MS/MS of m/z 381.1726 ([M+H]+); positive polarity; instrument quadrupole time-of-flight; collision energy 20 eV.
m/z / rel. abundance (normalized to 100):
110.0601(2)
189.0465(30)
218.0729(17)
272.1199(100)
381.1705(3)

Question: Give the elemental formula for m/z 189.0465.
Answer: C10H6FN2O+
Question: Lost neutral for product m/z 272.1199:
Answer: C6H7NO
Question: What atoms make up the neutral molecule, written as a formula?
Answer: C21H21FN4O2
Question: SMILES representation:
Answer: Cc1cccnc1OC1CCN(C(=O)c2ccn(-c3ccccc3F)n2)CC1
